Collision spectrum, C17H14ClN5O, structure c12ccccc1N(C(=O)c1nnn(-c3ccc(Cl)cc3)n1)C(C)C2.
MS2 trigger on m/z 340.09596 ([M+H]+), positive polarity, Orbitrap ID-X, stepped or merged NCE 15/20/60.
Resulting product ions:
strong (>30%): 126.01036 159.09158 160.07565 [C10H10NO+] 185.07095 312.08982 340.09549 [C17H15ClN5O+]
medium (5-30%): 139.00569 157.07597
